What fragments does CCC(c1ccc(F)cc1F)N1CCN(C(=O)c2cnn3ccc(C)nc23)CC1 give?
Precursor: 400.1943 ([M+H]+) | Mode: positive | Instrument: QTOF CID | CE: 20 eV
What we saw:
127.036,6; 155.067,12; 160.051,87; 246.136,100; 400.196,70
